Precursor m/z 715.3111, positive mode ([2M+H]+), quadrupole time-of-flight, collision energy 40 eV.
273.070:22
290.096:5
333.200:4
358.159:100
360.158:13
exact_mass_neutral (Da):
357.1511
Molecular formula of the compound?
C19H23N3O2S
2D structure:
CCCc1ncc(C(=O)Nc2ccc(C(=O)NC3CCCC3)cc2)s1
